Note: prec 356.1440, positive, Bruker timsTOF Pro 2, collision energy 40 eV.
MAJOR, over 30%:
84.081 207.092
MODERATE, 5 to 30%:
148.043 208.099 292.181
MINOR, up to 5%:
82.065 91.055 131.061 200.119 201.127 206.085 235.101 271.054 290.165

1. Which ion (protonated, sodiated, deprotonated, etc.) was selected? [M+H]+
2. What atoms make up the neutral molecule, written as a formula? C19H21N3O2S
3. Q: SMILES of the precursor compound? C1CCCN(S(=O)(=O)n2c(Cc3ccccc3)nc3ccccc32)C1
